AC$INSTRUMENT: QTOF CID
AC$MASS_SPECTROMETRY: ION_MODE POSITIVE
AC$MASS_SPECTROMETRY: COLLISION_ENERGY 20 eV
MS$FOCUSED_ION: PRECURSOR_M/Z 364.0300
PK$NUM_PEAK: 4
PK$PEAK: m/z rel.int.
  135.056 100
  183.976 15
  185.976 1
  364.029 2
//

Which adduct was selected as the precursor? [M+H]+. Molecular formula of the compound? C15H14BrN3O3. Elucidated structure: O=C(NC(C(=O)O)c1ccccc1Br)c1cnn(C2CC2)c1.
